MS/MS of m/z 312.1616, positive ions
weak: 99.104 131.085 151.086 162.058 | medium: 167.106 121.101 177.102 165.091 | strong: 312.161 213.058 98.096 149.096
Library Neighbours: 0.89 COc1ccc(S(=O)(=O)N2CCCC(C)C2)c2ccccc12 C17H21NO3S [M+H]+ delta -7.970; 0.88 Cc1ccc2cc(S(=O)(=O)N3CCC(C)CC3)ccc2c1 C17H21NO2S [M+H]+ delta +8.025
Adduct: [M+H]+
Formula: C16H25NO3S
Groups: methoxy; sulfonamide; benzene ring
Smiles: C1CCCN(S(=O)(=O)c2cc(C)c(OC)c(C)c2C)CC1
Instrument: Orbitrap ID-X
Collision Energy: NCE 20
